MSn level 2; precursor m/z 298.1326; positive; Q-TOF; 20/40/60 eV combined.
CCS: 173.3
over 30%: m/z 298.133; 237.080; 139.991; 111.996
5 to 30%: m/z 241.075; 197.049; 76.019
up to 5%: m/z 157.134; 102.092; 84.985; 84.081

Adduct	[M+H]+
Formula	C14H20ClN3O2
Smiles	CC1CN(C(=O)c2cncc(Cl)c2)CC(C)N1CCO
